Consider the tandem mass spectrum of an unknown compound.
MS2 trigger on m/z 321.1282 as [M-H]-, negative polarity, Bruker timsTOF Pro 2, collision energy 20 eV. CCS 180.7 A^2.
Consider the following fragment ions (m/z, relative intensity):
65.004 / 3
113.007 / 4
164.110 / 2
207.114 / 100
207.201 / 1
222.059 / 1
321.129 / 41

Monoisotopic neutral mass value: 322.1351
Formula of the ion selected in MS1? C16H21N2O3S-
Major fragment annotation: 207.114 C11H15N2O2-; 113.007 C5H5OS-
What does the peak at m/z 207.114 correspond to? C11H15N2O2-
The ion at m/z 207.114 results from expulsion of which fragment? C5H6OS
Which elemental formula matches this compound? C16H22N2O3S
What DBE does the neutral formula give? 7
functional_groups: amide, thioether, furan
Structure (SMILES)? C=CCNC(=O)C1(NC(=O)c2ccc(SC)o2)CCCCC1
